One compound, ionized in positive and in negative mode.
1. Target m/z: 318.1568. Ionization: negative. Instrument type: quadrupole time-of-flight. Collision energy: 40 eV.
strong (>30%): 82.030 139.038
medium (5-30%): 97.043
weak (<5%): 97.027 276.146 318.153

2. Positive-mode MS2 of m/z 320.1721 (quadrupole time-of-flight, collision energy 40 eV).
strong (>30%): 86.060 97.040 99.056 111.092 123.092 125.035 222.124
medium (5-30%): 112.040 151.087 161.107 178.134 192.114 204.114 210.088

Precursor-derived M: 319.1641 from 318.1568 as [M-H]-; 319.1648 from 320.1721 as [M+H]+.
Elemental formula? C15H21N5O3. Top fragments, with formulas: from the [M-H]- precursor, 82.030 C4H4NO-. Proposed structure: Cc1cc(NC(=O)NC2CCOC2c2c(C)nn(C)c2C)no1.
